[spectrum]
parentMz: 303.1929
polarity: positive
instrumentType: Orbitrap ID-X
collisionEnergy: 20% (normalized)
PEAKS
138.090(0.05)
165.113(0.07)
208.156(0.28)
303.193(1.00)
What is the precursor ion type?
[M+H]+
Which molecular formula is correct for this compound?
C15H22N6O
Write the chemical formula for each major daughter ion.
208.156 C10H18N5+, 165.113 C8H13N4+, 138.090 C6H10N4+
Identified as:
N,N-dimethyl-6-{4-[(5-methyl-1,2-oxazol-4-yl)methyl]piperazin-1-yl}pyridazin-3-amine
Enter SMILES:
Cc1oncc1CN1CCN(c2ccc(N(C)C)nn2)CC1
